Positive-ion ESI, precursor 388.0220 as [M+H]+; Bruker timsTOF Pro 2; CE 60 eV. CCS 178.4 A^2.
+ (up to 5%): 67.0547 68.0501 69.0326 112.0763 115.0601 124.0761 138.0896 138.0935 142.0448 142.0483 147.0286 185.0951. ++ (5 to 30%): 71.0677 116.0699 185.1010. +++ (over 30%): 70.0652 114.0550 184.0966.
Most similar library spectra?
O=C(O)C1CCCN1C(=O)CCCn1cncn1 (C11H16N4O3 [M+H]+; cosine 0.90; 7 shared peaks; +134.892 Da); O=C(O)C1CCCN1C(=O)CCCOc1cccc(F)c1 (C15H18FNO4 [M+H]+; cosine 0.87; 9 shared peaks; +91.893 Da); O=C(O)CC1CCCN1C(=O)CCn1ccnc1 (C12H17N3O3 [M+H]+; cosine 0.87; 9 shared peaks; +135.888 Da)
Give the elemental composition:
C15H18BrNO4S
Note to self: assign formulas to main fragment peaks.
184.0966 C9H14NO3+, 116.0699 C5H10NO2+, 114.0550 C5H8NO2+, 70.0652 C4H8N+, 69.0326 C4H5O+
Any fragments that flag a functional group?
70.0652 = pyrrolinium (proline/pyrrolidine immonium)
Which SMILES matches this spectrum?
C(=O)(O)C1CCCN1C(=O)CCCS(=O)c1ccc(Br)cc1
What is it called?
(2R)-1-[4-(4-bromobenzenesulfinyl)butanoyl]pyrrolidine-2-carboxylic acid
